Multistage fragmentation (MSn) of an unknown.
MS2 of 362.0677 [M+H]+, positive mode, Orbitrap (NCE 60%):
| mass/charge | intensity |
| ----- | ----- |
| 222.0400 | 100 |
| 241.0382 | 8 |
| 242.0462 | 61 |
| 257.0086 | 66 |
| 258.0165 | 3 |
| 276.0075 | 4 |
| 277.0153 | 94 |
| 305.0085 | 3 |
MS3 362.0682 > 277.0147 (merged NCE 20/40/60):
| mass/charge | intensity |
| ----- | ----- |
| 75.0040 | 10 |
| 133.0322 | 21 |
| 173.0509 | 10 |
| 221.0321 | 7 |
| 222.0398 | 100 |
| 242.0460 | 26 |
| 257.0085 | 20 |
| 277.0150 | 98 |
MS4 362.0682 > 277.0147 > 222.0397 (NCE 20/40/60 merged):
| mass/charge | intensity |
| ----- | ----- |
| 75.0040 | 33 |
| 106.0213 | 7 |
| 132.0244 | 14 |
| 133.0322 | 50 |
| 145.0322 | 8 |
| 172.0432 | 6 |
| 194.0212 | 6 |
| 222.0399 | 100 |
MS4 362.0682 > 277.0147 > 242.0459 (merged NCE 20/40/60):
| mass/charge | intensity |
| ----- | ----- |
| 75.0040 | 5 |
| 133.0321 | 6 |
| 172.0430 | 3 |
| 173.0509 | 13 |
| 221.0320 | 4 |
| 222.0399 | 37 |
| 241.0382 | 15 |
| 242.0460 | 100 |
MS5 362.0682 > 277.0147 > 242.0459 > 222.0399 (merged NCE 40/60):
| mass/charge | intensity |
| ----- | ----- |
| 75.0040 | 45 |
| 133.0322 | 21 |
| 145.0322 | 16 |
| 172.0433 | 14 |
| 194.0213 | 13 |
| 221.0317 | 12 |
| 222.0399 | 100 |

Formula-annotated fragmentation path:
C15H13ClF4N3O+ -(C4H7NO)-> C11H6ClF4N2+ -(ClFH)-> C11H5F3N2+
C15H13ClF4N3O+ -(C4H7NO)-> C11H6ClF4N2+ -(Cl)-> C11H6F4N2+ -(FH)-> C11H5F3N2+
formula: C15H12ClF4N3O
smiles: Cn1cc(C(F)(F)F)nc1-c1cc(C(=O)NC2CC2)c(Cl)cc1F
name: 2-chloro-N-cyclopropyl-4-fluoro-5-[1-methyl-4-(trifluoromethyl)-1H-imidazol-2-yl]benzamide
